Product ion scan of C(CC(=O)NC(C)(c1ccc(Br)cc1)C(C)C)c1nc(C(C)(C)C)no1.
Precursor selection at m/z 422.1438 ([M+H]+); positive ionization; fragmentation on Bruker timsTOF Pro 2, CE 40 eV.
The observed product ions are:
**MAJOR, above 30% of base peak** 168.965 / 182.981 [C8H8Br+]
**MODERATE, 5-30%** 104.062 / 198.124 [C9H16N3O2+] / 225.028 [C11H14Br+]
**MINOR, below 5%** 100.039 / 181.098 [C9H13N2O2+]
Collision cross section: 195.2
